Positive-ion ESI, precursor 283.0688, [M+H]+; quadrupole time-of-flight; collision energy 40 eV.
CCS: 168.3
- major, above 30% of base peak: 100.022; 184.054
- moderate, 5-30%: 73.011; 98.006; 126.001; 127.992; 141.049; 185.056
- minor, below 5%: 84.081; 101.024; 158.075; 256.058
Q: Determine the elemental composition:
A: C11H14N4OS2
Q: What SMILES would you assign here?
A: n1csc(C(=O)Nc2nnc(C(C)(C)C)s2)c1C
